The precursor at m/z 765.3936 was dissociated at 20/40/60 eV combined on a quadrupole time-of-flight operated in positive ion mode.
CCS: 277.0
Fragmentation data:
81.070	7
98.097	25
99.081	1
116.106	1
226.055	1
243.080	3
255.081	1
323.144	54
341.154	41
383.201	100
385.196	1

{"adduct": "[2M+H]+", "formula": "C19H30N2O4S", "fragments": "98.097 C6H12N+; 81.070 C6H9+", "smiles": "CNS(=O)(=O)c1ccc(CCC(=O)NC2CC(OC(C)C)C2(C)C)cc1", "name": "N-[2,2-dimethyl-3-(propan-2-yloxy)cyclobutyl]-3-[4-(methylsulfamoyl)phenyl]propanamide"}
